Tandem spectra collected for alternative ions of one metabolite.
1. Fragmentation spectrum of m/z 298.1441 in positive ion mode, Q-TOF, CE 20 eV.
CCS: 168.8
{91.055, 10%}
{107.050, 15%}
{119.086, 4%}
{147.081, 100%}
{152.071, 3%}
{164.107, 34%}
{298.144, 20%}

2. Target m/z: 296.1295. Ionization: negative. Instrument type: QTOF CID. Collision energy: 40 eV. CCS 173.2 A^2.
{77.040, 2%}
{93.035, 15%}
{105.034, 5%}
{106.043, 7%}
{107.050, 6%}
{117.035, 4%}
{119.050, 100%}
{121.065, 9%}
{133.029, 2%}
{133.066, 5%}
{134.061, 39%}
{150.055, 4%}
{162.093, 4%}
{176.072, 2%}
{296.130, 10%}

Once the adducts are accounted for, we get 297.1368 from 298.1441 as [M+H]+, 297.1368 from 296.1295 as [M-H]-.
{"formula": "C18H19NO3", "fragments": "from the [M+H]+ precursor, 164.107 C10H14NO+, 147.081 C10H11O+, 119.086 C9H11+, 107.050 C7H7O+, 91.055 C7H7+", "smiles": "c1(O)ccc(CC(=O)NC(C)C2COc3ccccc32)cc1"}
